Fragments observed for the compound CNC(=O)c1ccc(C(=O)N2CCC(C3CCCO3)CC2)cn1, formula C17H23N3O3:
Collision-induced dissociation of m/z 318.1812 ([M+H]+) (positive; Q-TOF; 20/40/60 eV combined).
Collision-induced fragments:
strong (>30%): 138.128 [C9H16N+] 318.182 [C17H24N3O3+]
medium (5-30%): 163.051 [C8H7N2O2+] 182.118 [C10H16NO2+] 259.145 [C15H19N2O2+] 300.171 [C17H22N3O2+]
weak (<5%): 71.050 [C4H7O+] 78.035 [C5H4N+] 93.070 [C7H9+] 95.086 [C7H11+] 96.082 [C6H10N+] 106.029 [C6H4NO+] 119.061 [C7H7N2+] 147.056 [C8H7N2O+] 154.123 [C9H16NO+] 287.139 [C16H19N2O3+]
Ion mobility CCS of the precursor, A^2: 185.4
